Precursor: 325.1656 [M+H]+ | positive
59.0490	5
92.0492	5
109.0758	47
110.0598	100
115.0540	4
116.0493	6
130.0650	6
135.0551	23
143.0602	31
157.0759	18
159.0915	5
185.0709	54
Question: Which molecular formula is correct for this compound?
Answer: C18H20N4O2
Question: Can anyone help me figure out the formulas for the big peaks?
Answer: 185.0709 C11H9N2O+; 157.0759 C10H9N2+; 143.0602 C9H7N2+; 135.0551 C7H7N2O+; 130.0650 C9H8N+; 116.0493 C8H6N+; 109.0758 C6H9N2+; 92.0492 C6H6N+
Question: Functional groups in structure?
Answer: methoxy; urea; benzene ring; pyridine; indole
Question: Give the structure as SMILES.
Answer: COCCn1cc(NC(=O)NCc2ccccn2)c2ccccc21
Question: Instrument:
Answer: Orbitrap ID-X
Question: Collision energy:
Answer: 60% (normalized)
